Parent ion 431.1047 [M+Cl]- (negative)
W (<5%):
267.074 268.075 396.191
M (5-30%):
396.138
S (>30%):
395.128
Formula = C18H22ClFN4O3
Fragments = 396.138 C18H22ClFN4O3-; 395.128 C18H21ClFN4O3-
Smiles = COC(C)c1noc(CN2CCC(C(=O)Nc3ccc(F)c(Cl)c3)CC2)n1
Instrument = Bruker timsTOF Pro 2
Collision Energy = stepped 20/40/60 eV
Ccs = 283.2
